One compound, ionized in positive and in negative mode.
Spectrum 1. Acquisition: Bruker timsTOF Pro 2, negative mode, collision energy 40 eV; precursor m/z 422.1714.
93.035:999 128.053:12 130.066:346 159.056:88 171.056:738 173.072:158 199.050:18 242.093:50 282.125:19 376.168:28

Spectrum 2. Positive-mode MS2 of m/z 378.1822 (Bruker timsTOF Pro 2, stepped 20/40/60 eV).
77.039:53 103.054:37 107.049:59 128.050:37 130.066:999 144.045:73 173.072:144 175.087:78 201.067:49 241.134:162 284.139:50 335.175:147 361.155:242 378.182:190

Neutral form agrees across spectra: 377.1732 from 422.1714 as [M+HCOO]-; 377.1749 from 378.1822 as [M+H]+.
Neutral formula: C22H23N3O3
Major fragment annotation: from the [M+H]+ precursor, 361.155 C22H21N2O3+; 335.175 C21H23N2O2+; 241.134 C15H17N2O+; 173.072 C10H9N2O+; 130.066 C9H8N+
Translate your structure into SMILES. NC(=O)c1cn(CC(=O)NC2CC(COc3ccccc3)C2)c2ccccc12
